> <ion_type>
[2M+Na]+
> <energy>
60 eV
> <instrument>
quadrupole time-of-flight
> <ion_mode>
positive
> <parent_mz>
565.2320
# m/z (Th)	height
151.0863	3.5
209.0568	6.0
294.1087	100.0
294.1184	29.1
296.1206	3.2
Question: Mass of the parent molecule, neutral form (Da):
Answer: 271.1208
Question: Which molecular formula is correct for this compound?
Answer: C16H17NO3
Question: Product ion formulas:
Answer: 294.1087 C16H17NNaO3+
Question: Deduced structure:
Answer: CC(CNC(=O)Cc1cccc2ccccc12)C(=O)O
